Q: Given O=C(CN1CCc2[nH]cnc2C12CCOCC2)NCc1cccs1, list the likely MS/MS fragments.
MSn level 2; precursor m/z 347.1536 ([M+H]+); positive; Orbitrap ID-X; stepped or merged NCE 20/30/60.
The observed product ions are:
5–30 % at m/z 288.1169, 192.1133, 204.1134, 135.0918, 147.0919.
> 30 % at m/z 318.1274, 97.0107, 347.1537.
